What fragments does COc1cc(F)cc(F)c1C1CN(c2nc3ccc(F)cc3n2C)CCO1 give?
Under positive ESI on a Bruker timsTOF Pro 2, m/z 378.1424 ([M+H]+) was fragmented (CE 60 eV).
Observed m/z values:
mass/charge: 110.0410 122.0410 124.0566 136.0441 137.0514 143.0311 149.0519 150.0594 163.0673 164.0650 165.0726 176.0627 178.0780 192.0939 270.0846 318.0852
I(rel): 9 9 8 12 28 15 76 100 8 46 26 64 24 40 10 10
